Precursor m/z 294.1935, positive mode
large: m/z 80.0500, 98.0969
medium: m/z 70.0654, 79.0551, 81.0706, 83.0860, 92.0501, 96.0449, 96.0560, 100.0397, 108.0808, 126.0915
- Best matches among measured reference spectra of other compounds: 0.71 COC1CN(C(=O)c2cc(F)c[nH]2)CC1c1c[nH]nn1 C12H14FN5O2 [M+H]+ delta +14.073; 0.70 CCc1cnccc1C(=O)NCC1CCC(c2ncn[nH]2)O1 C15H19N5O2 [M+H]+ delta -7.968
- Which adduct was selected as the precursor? [M+H]+
- Predicted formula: C14H23N5O2
- What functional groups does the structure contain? methoxy, urea, piperidine, pyrrolidine
- Can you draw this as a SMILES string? COC1CN(C(=O)N2CCCCC2C)CC1c1c[nH]nn1
- Instrument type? Bruker timsTOF Pro 2
- Collision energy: 60 eV
- CCS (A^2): 167.7
